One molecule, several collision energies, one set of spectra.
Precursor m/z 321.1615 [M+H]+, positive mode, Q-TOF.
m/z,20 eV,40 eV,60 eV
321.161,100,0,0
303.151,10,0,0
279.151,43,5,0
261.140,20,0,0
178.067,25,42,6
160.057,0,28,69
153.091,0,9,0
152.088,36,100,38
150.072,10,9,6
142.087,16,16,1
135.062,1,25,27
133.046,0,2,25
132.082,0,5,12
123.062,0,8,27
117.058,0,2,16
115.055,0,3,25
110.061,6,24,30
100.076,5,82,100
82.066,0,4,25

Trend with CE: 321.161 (C17H22FN2O3+) dominant early, 100.076 (C5H10NO+) dominant late.
{"fragments": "303.151 C17H20FN2O2+, 279.151 C15H20FN2O2+, 261.140 C15H18FN2O+, 178.067 C10H9FNO+, 160.057 C10H7FN+, 152.088 C9H11FN+, 142.087 C7H12NO2+, 135.062 C9H8F+", "formula": "C17H21FN2O3", "smiles": "c1cc(F)cc2c1CN(C(=O)C1(O)CCCN(C(C)=O)C1)CC2", "name": "1-[3-(6-fluoro-1,2,3,4-tetrahydroisoquinoline-2-carbonyl)-3-hydroxypiperidin-1-yl]ethan-1-one"}
